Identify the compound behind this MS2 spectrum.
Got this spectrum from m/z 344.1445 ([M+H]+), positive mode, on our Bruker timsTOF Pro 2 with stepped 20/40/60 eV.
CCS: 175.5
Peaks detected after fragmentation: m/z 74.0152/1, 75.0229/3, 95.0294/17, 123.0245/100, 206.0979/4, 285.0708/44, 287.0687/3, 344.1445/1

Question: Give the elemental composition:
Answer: C15H22FN3O3S
Question: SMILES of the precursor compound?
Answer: c1cccc(F)c1C(=O)N1CCC(NS(=O)(=O)N(C)CC)CC1
